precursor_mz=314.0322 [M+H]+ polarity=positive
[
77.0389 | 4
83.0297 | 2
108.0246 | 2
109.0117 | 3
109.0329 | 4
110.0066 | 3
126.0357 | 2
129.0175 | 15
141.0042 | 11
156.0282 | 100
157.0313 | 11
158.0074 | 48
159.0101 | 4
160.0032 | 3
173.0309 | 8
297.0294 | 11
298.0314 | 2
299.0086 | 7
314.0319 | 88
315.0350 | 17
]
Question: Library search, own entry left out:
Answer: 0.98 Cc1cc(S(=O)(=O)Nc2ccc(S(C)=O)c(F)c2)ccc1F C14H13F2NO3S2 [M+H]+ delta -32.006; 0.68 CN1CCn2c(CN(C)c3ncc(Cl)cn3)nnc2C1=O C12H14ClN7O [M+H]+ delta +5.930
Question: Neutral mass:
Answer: 313.0243
Question: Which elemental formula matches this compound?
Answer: C13H12FNO3S2
Question: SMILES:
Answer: CS(=O)c1ccc(NS(=O)(=O)c2ccccc2)cc1F
Question: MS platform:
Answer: Bruker timsTOF Pro 2
Question: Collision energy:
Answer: 20/40/60 eV combined
Question: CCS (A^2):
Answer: 171.2
